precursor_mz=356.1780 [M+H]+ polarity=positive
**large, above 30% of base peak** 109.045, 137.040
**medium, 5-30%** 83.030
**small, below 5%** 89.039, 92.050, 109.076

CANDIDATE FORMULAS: C20H22FN3O2 (+3.1 ppm), C12H27ClFN7S (-3.9 ppm), C15H31ClNO4P (+7.9 ppm); 46 CHNOPSFCl formulas within 10 ppm
FORMULA: C20H22FN3O2
RDBE: 11
SMILES: Cc1ccc(NC(=O)C2CCCN(C(=O)c3ccc(F)cc3C)C2)nc1
INSTRUMENT: Bruker timsTOF Pro 2
COLLISION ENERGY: 60 eV
